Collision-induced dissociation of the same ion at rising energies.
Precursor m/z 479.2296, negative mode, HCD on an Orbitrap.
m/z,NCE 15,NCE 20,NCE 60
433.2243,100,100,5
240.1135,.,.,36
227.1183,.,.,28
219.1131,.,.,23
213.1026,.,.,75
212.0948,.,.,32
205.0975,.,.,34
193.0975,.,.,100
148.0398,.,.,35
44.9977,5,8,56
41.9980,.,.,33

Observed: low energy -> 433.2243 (C25H29N4O3-) base peak; high energy -> 193.0975 (C10H13N2O2-) base peak.
Q: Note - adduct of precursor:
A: [M+HCOO]-
Q: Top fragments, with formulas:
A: 433.2243 C25H29N4O3-, 240.1135 C14H14N3O-, 227.1183 C14H15N2O-, 219.1131 C12H15N2O2-, 213.1026 C13H13N2O-, 205.0975 C11H13N2O2-, 193.0975 C10H13N2O2-, 148.0398 C8H6NO2-
Q: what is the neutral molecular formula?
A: C25H30N4O3
Q: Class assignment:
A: Carboxylic acids and derivatives
Q: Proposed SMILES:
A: COc1cccc(CNC(=O)CN2CCC3(CC2)N=C(c2ccc(C)c(C)c2)C(=O)N3)c1
